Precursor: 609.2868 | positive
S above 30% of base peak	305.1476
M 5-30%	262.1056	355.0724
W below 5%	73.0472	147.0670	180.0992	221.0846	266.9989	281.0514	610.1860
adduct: [2M+H]+
neutral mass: 304.1399
formula: C14H19F3N2O2
fragments: 305.1476 C14H20F3N2O2+, 180.0992 C8H13F3N+
groups: amide; lactam; pyrrolidine; trifluoromethyl
smiles: CN1CC(C(=O)N2CC3CCCC3(C(F)(F)F)C2)CC1=O
instrument: Bruker timsTOF Pro 2
collision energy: stepped 20/40/60 eV
ccs: 231.3
